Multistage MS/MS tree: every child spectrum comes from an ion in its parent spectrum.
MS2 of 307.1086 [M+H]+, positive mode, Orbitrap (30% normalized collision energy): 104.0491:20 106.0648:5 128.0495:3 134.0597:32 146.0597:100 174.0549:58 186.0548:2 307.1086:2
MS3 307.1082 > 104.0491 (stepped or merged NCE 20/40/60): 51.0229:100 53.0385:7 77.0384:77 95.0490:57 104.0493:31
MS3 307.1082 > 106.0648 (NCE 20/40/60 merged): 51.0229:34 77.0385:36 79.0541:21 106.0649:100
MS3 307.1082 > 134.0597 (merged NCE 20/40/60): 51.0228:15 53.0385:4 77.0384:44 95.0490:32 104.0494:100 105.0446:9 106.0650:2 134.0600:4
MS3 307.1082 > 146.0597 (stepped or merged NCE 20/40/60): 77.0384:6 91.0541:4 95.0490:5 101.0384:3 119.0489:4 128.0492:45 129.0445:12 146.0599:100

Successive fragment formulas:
C18H15N2O3+ -(C11H9NO3)-> C7H6N+
C18H15N2O3+ -(C11H7NO3)-> C7H8N+
C18H15N2O3+ -(C10H7NO2)-> C8H8NO+
C18H15N2O3+ -(C9H7NO2)-> C9H8NO+
What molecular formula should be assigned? C18H14N2O3. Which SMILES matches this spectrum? O=C(COC(=O)c1ccc2ccccc2n1)Nc1ccccc1. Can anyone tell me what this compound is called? 2-oxo-2-(phenylamino)ethyl quinoline-2-carboxylate.
